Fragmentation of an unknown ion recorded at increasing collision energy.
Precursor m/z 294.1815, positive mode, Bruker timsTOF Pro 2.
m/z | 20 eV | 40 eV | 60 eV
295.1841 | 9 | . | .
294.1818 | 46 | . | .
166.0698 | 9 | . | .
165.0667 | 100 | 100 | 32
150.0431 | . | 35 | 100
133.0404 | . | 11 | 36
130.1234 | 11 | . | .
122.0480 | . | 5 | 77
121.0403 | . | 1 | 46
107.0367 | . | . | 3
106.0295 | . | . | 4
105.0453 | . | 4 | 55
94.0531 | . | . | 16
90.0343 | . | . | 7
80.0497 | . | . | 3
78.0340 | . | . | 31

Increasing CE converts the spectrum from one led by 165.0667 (C8H9N2O2+) to one led by 150.0431 (C7H6N2O2+).
- Precursor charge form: [M+H]+
- Assign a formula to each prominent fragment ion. 165.0667 C8H9N2O2+, 150.0431 C7H6N2O2+, 133.0404 C7H5N2O+, 130.1234 C7H16NO+, 122.0480 C6H6N2O+, 121.0403 C6H5N2O+, 105.0453 C6H5N2+, 94.0531 C5H6N2+
- Which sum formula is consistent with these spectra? C15H23N3O3
- Report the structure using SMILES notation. COc1ccc(NC(=O)N2CC(C)OC(C)(C)C2)c(C)n1
